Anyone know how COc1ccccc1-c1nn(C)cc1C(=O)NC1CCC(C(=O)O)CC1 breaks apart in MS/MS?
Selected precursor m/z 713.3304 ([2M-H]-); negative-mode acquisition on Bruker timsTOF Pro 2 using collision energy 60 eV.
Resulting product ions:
356.1628, 1.000 "C19H22N3O4-" | 324.1341, 0.056 "C18H18N3O3-" | 199.0517, 0.047 "C11H7N2O2-" | 198.0682, 0.074 "C11H8N3O-" | 173.0719, 0.215 "C10H9N2O-" | 168.0666, 0.023 "C8H10NO3-" | 157.0769, 0.061 "C10H9N2-" | 124.0764, 0.105 "C7H10NO-"
Collision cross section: 266.2
